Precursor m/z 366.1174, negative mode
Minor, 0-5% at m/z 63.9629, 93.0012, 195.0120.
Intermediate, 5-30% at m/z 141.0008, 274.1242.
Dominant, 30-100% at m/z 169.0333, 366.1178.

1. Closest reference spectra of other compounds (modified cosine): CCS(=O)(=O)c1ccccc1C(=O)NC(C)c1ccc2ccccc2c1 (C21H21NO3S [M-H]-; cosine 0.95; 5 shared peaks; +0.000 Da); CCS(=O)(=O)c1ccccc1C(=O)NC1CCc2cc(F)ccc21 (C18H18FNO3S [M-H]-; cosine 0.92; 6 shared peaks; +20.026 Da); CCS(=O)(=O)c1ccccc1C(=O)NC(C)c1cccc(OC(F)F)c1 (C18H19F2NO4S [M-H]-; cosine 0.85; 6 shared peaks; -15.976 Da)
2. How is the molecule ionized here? [M-H]-
3. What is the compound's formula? C21H21NO3S
4. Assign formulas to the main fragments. 274.1242 C19H16NO-; 169.0333 C8H9O2S-; 141.0008 C6H5O2S-; 63.9629 O2S-
5. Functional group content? amide; sulfone; benzene ring
6. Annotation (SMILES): CCS(=O)(=O)c1ccccc1C(=O)NC(C)c1cccc2ccccc12
7. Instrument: Bruker timsTOF Pro 2
8. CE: 20 eV
9. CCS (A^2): 187.6
